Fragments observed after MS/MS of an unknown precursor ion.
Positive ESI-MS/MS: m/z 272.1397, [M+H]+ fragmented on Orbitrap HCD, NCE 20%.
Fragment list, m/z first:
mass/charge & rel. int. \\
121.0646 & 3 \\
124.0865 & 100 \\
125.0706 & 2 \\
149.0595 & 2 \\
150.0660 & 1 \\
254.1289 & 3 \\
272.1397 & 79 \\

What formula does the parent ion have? C15H18N3O2+
Assign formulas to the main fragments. 124.0865 C6H10N3+; 121.0646 C8H9O+
What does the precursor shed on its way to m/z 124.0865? C9H8O2
What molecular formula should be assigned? C15H17N3O2
Exam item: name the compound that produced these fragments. N-(5,6-dimethylpyridazin-3-yl)-2-(3-methoxyphenyl)acetamide
Give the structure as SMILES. COc1cccc(CC(=O)Nc2cc(C)c(C)nn2)c1
